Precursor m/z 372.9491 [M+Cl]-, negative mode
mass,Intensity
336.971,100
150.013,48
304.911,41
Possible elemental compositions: C10H11ClN2O5S2 (-0.3 ppm), C13H8Cl2N4OS (+0.3 ppm), C12H7F4O3PS (+2.2 ppm); 55 CHNOPSFCl formulas within 5 ppm. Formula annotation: C13H8Cl2N4OS. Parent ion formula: C13H8Cl3N4OS-. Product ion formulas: 336.971 C13H7Cl2N4OS-; 150.013 C6H4N3S-. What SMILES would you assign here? O=C(Nc1ccc(Cl)c(Cl)c1)Nc1ccc2nnsc2c1. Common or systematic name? BTdCPU. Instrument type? Orbitrap ID-X. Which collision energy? NCE 15.
